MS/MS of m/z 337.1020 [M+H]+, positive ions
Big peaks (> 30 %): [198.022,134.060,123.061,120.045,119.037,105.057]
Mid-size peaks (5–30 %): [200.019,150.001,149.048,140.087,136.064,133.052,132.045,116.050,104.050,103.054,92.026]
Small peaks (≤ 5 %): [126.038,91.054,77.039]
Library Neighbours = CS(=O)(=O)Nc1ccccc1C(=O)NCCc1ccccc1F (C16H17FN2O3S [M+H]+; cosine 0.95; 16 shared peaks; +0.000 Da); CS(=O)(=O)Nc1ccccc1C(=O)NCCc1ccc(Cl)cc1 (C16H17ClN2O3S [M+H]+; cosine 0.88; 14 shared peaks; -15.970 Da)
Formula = C16H17FN2O3S
Fragments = 198.022 C8H8NO3S+; 120.045 C7H6NO+; 119.037 C7H5NO+
Rdbe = 9
Groups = amide, aniline nitrogen, sulfonamide, benzene ring, aryl fluoride
Smiles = CS(=O)(=O)Nc1ccccc1C(=O)NCCc1cccc(F)c1
Instrument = Bruker timsTOF Pro 2
Collision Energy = 40 eV
Ccs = 171.7
